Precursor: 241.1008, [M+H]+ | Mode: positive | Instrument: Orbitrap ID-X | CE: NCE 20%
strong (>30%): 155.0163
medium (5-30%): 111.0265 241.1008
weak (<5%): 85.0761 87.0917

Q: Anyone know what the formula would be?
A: C11H16N2O2S
Q: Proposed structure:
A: Cc1cc(C(=O)O)sc1CN1CCNCC1
